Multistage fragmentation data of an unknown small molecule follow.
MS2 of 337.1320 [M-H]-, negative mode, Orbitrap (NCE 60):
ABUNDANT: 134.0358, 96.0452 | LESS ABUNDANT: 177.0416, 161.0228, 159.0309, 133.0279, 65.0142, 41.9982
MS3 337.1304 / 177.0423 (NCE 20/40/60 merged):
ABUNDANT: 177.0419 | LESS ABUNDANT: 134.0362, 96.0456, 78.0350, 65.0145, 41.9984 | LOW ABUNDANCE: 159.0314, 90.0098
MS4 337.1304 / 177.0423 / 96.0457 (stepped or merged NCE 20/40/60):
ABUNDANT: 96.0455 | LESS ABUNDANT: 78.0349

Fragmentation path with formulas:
C18H17N4O3-, minus C11H12O gives C7H5N4O2-
What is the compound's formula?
C18H18N4O3
Molecular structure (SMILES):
O=C(NCC1(C(O)c2ccccc2)CC1)c1c[nH]n2c(=O)ccnc12
